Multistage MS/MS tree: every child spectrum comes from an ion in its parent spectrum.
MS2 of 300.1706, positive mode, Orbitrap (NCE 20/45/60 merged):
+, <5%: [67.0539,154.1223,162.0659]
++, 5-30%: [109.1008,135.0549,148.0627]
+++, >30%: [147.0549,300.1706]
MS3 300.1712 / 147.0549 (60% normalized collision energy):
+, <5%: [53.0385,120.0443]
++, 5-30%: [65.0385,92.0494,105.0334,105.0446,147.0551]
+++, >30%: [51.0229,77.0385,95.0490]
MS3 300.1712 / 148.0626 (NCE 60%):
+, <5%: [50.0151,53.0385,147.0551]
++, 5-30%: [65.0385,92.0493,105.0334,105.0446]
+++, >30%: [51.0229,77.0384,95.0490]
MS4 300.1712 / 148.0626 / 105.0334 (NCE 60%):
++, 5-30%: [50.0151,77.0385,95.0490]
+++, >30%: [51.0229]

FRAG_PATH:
C17H22N3O2+, minus C9H15NO gives C8H7N2O+
C17H22N3O2+, minus C9H14NO gives C8H8N2O+, minus CH3N2 gives C7H5O+
- Give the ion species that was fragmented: [M+H]+
- Chemical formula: C17H21N3O2
- Write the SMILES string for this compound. CC1(C(=O)NCc2ccc3oc(N)nc3c2)CC2CCC1C2
